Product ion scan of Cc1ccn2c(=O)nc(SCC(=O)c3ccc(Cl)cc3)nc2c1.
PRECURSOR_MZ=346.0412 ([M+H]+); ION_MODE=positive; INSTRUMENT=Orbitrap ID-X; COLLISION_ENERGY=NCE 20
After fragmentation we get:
* 138.994,1.00
* 346.041,0.75
* 166.043,0.30
* 134.071,0.10
* 192.023,0.09
* 167.027,0.04
